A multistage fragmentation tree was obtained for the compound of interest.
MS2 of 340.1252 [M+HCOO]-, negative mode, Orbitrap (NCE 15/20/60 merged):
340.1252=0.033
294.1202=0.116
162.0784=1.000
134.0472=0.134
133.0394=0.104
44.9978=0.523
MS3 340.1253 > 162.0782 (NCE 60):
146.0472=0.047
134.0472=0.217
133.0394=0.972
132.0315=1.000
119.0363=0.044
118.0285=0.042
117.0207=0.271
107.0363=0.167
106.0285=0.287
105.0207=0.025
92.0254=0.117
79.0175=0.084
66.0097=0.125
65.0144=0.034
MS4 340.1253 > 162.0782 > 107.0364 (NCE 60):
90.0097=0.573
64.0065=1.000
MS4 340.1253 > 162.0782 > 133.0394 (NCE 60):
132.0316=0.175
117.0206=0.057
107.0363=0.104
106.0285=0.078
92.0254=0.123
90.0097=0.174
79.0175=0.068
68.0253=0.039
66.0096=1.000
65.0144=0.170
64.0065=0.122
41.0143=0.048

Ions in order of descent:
C13H18N5O6- -(C6H10O6)-> C7H8N5- -(C3H5N)-> C4H3N4-
C13H18N5O6- -(C6H10O6)-> C7H8N5- -(C2H5)-> C5H3N5-
FORMULA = C12H17N5O4
SMILES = OCC1OC(n2cnc3c(NCC)ncnc32)C(O)C1O
NAME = n6-ethyladenosine
